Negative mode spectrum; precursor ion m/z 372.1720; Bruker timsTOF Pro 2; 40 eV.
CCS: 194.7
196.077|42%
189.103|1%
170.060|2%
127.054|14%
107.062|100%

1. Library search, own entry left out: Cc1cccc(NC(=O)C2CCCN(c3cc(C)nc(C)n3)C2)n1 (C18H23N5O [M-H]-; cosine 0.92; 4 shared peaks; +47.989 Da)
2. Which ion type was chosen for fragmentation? [M-H]-
3. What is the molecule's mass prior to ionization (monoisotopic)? 373.1790
4. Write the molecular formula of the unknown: C23H23N3O2
5. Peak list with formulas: 196.077 C13H10NO-, 127.054 C10H7-, 107.062 C6H7N2-
6. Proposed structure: Cc1ccc(NC(=O)C2CCCN(C(=O)c3ccc4ccccc4c3)C2)nc1
